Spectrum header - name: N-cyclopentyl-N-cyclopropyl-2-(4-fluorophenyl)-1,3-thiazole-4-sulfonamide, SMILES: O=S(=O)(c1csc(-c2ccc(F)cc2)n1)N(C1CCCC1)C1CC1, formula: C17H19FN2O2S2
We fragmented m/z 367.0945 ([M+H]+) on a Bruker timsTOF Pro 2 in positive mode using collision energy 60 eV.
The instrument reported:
95.030 5 C6H4F+
122.041 92
135.049 2
139.002 11
152.010 70
178.013 18 C9H5FNS+
179.021 39
180.028 100 C9H7FNS+
226.988 3
CCS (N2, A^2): 186.4
